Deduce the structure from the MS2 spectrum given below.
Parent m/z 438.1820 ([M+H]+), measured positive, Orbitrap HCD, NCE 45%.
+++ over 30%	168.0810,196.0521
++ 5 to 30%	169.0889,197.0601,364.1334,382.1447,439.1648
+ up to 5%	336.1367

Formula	C27H23N3O3
Smiles	CN(Cc1cccc(-c2ccncc2)c1)C(=O)Oc1ccc(-c2ccc(C(N)=O)cc2)cc1
